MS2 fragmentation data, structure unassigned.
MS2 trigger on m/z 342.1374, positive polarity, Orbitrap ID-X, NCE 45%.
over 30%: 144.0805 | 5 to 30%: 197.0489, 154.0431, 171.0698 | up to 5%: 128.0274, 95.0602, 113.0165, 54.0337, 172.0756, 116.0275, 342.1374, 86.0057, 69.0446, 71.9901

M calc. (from [M+H]+): 342.1374 - 1.0073 = 341.1301 Da
Against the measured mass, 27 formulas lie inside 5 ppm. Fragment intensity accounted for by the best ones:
C14H17F2N5O3 +0.5 ppm, 81%
C17H19N5OS -2.7 ppm, 100%
C9H21ClFN9S -3.5 ppm, 100%
Rather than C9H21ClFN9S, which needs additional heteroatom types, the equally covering C17H19N5OS is selected (-2.7 ppm, RDBE 11).
Top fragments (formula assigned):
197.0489 C7H9N4OS+, loss of C10H11N
171.0698 C6H11N4S+, loss of C11H9NO
154.0431 C6H8N3S+, loss of C11H12N2O
144.0805 C10H10N+, loss of C7H10N4OS
128.0274 C4H6N3S+, loss of C13H14N2O
Cleaved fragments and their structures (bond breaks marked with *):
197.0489 *C(=O)NC1CN(c2nnc(C)s2)C1
171.0698 *NC1CN(c2nnc(C)s2)C1
154.0431 *C1CN(c2nnc(C)s2)C1
144.0805 *Cc1cn(C)c2ccccc12
The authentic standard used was N-[1-(5-methyl-1,3,4-thiadiazol-2-yl)azetidin-3-yl]-2-(1-methyl-1H-indol-3-yl)acetamide, C17H19N5OS, SMILES Cc1nnc(N2CC(NC(=O)Cc3cn(C)c4ccccc34)C2)s1.
